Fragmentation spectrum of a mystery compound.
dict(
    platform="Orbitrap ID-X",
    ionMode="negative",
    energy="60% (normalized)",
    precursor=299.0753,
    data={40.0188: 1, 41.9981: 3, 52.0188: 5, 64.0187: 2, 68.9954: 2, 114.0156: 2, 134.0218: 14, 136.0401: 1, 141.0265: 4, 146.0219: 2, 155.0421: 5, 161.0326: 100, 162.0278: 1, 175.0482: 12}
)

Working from [M-H]-: M = 299.0753 + 1.0073 = 300.0826 Da.
Note: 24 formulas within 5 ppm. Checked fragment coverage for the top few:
C7H12ClF3N8 +0.1 ppm, 97%
C10H8N10O2 -2.0 ppm, 92%
C12H11F3N4O2 -2.8 ppm, 100%
m/z 41.9981 unexplained by C7H12ClF3N8; explained by C12H11F3N4O2 as CNO-.
Top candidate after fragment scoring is C12H11F3N4O2 at -2.8 ppm with RDBE 8.
Consistent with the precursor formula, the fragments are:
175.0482 C7H6F3N2-, loss of C5H4N2O2
161.0326 C6H4F3N2-, loss of C6H6N2O2
155.0421 C7H5F2N2-, loss of C5H5FN2O2
141.0265 C6H3F2N2-, loss of C6H7FN2O2
52.0188 C3H2N-, loss of C9H8F3N3O2
41.9981 CNO-, loss of C11H10F3N3O; cyanate
Match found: C12H11F3N4O2 / CN(CCC#N)C(=O)C(=O)Nc1cc(C(F)(F)F)ccn1
